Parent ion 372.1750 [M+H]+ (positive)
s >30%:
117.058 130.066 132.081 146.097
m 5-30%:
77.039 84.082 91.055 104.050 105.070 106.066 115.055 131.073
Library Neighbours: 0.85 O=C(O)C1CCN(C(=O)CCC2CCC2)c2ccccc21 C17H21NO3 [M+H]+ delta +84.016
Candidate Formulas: C10H26N7O6P (-1.3 ppm), C20H25N3O2S (+2.6 ppm), C9H22F5N7O3 (-7.3 ppm), C14H30FN3O3S2 (-9.5 ppm); 69 CHNOPSFCl formulas within 10 ppm
Formula: C20H25N3O2S
Precursor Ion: C20H26N3O2S+
Smiles: N1(S(=O)(=O)N2CCc3ccccc3C2)CCCC(Nc2ccccc2)C1
Instrument: Bruker timsTOF Pro 2
Collision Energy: 60 eV
Ccs: 187.1
